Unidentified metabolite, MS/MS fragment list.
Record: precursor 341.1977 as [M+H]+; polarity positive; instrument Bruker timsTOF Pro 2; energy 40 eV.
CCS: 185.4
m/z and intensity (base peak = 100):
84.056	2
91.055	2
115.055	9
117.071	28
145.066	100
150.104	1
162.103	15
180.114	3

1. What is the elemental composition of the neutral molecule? C19H24N4O2
2. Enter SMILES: Cn1cnnc1C1CC(O)C(CNC(=O)c2cccc3c2CCC3)C1
